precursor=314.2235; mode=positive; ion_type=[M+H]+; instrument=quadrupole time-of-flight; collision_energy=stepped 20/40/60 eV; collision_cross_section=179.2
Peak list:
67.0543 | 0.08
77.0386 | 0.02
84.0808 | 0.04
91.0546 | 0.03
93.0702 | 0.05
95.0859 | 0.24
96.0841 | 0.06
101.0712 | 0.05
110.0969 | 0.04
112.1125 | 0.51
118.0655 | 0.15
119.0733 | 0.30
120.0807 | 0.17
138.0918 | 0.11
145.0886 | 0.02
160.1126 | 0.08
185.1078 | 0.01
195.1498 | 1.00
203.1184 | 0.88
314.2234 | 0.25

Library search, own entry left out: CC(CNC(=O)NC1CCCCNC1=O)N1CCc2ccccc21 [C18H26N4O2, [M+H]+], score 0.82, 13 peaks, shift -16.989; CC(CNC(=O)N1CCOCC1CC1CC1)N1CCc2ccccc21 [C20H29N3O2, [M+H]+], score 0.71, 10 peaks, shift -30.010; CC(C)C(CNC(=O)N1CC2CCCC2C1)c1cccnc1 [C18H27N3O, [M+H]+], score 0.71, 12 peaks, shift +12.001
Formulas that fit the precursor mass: C19H27N3O (+2.6 ppm), C17H32NO2P (-2.7 ppm), C18H32ClNO (-3.3 ppm), C9H25F2N9O (+3.9 ppm); 11 CHNOPSFCl formulas within 10 ppm
Candidate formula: C19H27N3O
Annotation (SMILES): CC(CNC(=O)N1CCCC2(CC2)C1)N1CCc2ccccc21
